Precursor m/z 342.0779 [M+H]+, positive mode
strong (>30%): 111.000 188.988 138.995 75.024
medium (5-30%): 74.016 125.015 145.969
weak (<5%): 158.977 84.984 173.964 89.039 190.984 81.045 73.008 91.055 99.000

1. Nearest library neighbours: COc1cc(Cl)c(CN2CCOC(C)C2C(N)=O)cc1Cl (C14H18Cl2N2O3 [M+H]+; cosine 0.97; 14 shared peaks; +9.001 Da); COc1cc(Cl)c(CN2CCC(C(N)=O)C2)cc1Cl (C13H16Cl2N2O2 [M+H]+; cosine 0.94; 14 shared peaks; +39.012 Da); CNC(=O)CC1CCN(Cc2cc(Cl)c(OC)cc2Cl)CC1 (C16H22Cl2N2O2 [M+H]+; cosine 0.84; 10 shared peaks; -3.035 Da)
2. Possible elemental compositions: C11H18ClFN3O4P (-0.4 ppm), C12H18Cl2FN3O3 (-0.9 ppm), C15H17Cl2N3O2 (+2.5 ppm), C18H13ClFN3O (-7.3 ppm), C11H17FNO8P (+8.9 ppm); 97 CHNOPSFCl formulas within 10 ppm
3. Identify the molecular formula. C15H17Cl2N3O2
4. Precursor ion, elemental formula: C15H18Cl2N3O2+
5. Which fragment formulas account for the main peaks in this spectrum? 188.988 C8H7Cl2O+, 145.969 C6H4Cl2+, 138.995 C7H4ClO+, 125.015 C7H6Cl+, 111.000 C6H4Cl+
6. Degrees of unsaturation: 8
7. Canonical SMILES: COc1cc(Cl)c(CNC2CCOC2c2ccn[nH]2)cc1Cl
8. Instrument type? Bruker timsTOF Pro 2
9. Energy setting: 60 eV
10. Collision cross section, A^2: 175.6
